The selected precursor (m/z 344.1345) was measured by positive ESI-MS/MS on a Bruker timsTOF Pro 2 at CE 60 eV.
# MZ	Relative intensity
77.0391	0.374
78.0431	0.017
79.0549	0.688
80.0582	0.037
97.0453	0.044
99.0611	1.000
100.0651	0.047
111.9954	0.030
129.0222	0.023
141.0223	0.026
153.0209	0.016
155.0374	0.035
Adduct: [M+H]+
Formula: C16H20ClF2N3O
Smiles: O=C(N1CCN(c2ncccc2Cl)CC1)C1(C(F)F)CCCC1
